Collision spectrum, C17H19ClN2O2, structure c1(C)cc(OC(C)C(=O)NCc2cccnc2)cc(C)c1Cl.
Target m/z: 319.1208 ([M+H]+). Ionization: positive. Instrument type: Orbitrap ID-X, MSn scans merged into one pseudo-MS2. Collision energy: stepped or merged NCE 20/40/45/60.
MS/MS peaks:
**>30%** 53.039, 80.049 [C5H6N+], 106.065, 107.060 [C6H7N2+], 319.121 [C17H20ClN2O2+]
**5-30%** 51.023, 65.038, 78.034 [C5H4N+], 92.049 [C6H6N+], 96.044, 164.095 [C9H12N2O+], 183.057 [C10H12ClO+]
**<5%** 77.038 [C6H5+], 109.076 [C6H9N2+], 163.087 [C9H11N2O+]
